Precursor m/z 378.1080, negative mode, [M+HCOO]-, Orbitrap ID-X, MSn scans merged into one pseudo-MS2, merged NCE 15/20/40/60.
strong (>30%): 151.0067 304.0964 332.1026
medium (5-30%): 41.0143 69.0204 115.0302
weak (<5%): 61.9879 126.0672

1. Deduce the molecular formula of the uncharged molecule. C14H16ClN7O
2. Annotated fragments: 332.1026 C14H15ClN7O-; 151.0067 C7H4ClN2-; 115.0302 C7H3N2-; 69.0204 CHN4-
3. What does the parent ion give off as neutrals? CH2O2 (formic acid from the adduct) to 332.1026
4. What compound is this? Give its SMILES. O=C(CCCn1cnnn1)NCCn1cnc2cc(Cl)ccc21
